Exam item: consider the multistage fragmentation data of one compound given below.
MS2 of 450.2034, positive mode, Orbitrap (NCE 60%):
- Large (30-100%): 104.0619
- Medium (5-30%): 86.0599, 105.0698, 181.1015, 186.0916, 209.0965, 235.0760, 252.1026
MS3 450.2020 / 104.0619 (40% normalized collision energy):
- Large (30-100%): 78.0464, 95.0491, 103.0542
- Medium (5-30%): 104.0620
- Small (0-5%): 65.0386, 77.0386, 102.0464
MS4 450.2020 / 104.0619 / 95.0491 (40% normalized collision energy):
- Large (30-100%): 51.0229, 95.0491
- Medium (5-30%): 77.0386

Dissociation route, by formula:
C25H28N3O5+, minus C17H20N3O5 gives C8H8+
- Which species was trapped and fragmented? [M+H]+
- What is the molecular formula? C25H27N3O5
- Elucidated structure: O=C1CCC(N2Cc3c(OCc4ccc(CN5CCOCC5)cc4)cccc3C2=O)C(=O)N1
- Name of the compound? Iberdomide
